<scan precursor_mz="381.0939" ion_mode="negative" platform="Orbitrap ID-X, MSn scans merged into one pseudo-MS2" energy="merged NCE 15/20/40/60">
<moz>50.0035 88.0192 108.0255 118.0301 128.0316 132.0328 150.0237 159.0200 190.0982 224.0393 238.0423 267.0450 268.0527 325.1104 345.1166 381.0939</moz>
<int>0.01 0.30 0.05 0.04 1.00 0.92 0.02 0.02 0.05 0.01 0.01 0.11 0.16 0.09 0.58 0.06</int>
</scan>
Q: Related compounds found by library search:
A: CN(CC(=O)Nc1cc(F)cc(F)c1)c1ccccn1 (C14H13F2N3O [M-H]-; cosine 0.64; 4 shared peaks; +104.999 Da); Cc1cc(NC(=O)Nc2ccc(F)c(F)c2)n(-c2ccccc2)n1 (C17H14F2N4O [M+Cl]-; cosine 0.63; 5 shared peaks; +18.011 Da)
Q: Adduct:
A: [M+Cl]-
Q: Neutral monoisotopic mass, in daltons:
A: 346.1241
Q: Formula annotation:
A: C17H16F2N4O2
Q: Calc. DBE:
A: 11
Q: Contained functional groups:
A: tertiary amine, urea, benzene ring, aryl fluoride
Q: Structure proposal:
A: CN(C)Cc1noc2ccc(NC(=O)Nc3c(F)cccc3F)cc12
